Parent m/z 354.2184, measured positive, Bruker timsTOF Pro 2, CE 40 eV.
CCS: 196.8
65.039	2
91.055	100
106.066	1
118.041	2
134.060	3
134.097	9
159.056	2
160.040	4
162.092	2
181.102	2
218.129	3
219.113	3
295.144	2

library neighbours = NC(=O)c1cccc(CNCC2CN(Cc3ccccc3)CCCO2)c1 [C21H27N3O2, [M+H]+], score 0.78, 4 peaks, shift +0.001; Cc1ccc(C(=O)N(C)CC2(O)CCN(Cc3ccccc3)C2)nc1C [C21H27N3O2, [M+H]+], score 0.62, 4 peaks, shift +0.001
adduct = [M+H]+
neutral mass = 353.2103
formula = C21H27N3O2
fragments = 160.040 C9H6NO2+; 134.097 C9H12N+; 134.060 C8H8NO+; 91.055 C7H7+
smiles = CCN(Cc1ccccc1)C(=O)c1ccc(CNC(=O)NC(C)C)cc1
